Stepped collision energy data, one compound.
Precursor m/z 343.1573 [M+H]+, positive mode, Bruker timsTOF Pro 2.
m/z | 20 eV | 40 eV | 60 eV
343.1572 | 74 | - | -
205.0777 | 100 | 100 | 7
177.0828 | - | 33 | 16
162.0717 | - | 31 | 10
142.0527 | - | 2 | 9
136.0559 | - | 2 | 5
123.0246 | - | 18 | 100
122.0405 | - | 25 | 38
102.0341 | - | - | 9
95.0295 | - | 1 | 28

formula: C18H19FN4O2
smiles: CCC(C)(C#N)C(=O)N1CC(C)(c2nnc(-c3ccccc3F)o2)C1
